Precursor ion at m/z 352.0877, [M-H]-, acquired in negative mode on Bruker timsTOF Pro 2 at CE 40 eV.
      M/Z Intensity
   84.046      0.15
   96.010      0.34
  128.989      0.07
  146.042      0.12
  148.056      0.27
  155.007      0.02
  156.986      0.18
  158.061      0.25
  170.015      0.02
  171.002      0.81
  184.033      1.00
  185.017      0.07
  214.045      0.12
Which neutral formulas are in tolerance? C16H17ClFN3O3 (+2.1 ppm), C9H19F4N5OS2 (-4.9 ppm), C11H17ClF5N3O2 (+5.8 ppm), C12H23Cl2F2NO4 (-6.4 ppm); 98 CHNOPSFCl formulas within 10 ppm. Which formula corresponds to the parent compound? C16H17ClFN3O3. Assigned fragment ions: 214.045 C10H10ClFNO-, 184.033 C9H8ClFN-, 171.002 C8H5ClFO-, 158.061 C10H8NO-, 156.986 C7H3ClFO-, 148.056 C9H7FN-, 146.042 C9H5FN-, 84.046 C4H6NO-. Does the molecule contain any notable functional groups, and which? urea, benzene ring, morpholine, aryl fluoride, aryl chloride. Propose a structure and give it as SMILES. Cc1cc(CNC(=O)N2CCOC(c3ccc(F)c(Cl)c3)C2)on1.
